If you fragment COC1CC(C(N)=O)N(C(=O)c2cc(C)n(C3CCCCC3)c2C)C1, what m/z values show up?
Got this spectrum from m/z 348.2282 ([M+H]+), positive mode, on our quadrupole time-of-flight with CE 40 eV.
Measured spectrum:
83.0863 (5, C6H11+), 122.0605 (100, C7H8NO+), 204.1391 (95, C13H18NO+)
